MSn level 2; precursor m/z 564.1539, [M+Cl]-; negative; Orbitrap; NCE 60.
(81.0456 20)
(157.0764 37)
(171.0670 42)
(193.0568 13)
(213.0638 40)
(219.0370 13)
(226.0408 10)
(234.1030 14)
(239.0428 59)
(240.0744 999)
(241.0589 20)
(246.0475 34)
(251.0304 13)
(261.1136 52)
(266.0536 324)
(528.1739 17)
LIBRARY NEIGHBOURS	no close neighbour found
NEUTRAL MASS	529.1838
CANDIDATE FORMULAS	C28H22F3N7O (+1.3 ppm), C15H29F5N7O6P (+1.5 ppm), C18H38ClF2N3O6S2 (-2.6 ppm), C18H28F5N9S2 (+3.0 ppm), C20H36ClN3O9S (-3.0 ppm); 207 CHNOPSFCl formulas within 5 ppm
FORMULA	C28H22F3N7O
FRAGMENTS	261.1136 C16H13N4-, 240.0744 C11H9F3N3-, 213.0638 C10H8F3N2-, 171.0670 C9H7N4-, 157.0764 C10H9N2-
CLASS	Benzene and substituted derivatives / Anilides
NAME	Nilotinib
SMILES	Cc1cn(-c2cc(NC(=O)c3ccc(C)c(Nc4nccc(-c5cccnc5)n4)c3)cc(C(F)(F)F)c2)cn1
